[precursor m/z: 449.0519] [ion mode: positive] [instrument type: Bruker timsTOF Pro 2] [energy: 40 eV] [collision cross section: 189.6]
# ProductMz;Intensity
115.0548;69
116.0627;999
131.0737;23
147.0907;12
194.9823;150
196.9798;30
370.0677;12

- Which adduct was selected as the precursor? [M+H]+
- What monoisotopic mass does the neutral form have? 448.0456
- Formula: C20H21BrN2O3S
- Can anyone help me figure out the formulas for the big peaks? 116.0627 C9H8+, 115.0548 C9H7+
- What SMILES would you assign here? CS(=O)(=O)N1CCN(C(=O)C2(c3cccc(Br)c3)CC2)Cc2ccccc21
